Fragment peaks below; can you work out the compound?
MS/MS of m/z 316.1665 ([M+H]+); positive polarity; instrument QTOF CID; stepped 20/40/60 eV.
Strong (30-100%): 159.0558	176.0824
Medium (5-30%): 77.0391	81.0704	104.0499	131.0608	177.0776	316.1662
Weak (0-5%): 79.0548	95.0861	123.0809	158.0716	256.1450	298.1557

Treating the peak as [M+H]+ leaves a neutral of 316.1665 - 1.0073 = 315.1592 Da.
How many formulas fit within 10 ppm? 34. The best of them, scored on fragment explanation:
C8H23FN7O3P +2.6 ppm, 79%
C17H21N3O3 +3.0 ppm, 96%
C8H26N7O2PS -4.5 ppm, 76%
Selected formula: C17H21N3O3 (error +3.0 ppm, RDBE 9).
Peak-by-peak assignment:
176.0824 C9H10N3O+, loss of C8H12O2
159.0558 C9H7N2O+, loss of C8H15NO2
131.0608 C8H7N2+, loss of C9H15NO3
104.0499 C7H6N+, loss of C10H16N2O3
81.0704 C6H9+, loss of C11H13N3O3
79.0548 C6H7+, loss of C11H15N3O3
77.0391 C6H5+, loss of C11H17N3O3
These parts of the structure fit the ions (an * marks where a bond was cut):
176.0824 *NC(=O)c1cn2ccc(C)cc2n1
159.0558 *C(=O)c1cn2ccc(C)cc2n1
131.0608 *c1cn2ccc(C)cc2n1
81.0704 *C1(*)CCCCC1
Record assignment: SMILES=Cc1ccn2cc(C(=O)NC3(CC(=O)O)CCCCC3)nc2c1; formula=C17H21N3O3
Alternative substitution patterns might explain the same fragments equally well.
